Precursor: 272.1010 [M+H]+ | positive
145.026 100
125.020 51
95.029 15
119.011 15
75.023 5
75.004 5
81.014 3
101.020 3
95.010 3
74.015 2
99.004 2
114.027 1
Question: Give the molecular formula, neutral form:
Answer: C12H12F3N3O
Question: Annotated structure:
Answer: CC(C)c1nnc(NCc2cc(F)c(F)cc2F)o1
Question: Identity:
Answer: 5-(propan-2-yl)-N-[(2,4,5-trifluorophenyl)methyl]-1,3,4-oxadiazol-2-amine
Question: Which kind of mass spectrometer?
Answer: Bruker timsTOF Pro 2
Question: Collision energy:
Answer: 60 eV
Question: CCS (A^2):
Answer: 158.6
